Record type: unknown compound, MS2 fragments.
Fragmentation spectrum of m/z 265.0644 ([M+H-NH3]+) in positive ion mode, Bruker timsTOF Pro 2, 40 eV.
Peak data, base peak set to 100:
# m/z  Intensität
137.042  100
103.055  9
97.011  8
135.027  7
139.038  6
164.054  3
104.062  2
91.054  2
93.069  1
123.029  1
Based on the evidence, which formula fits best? C12H15N3O3S. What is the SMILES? NC(=O)C(NC(=O)C1CCCc2sccc21)C(N)=O.
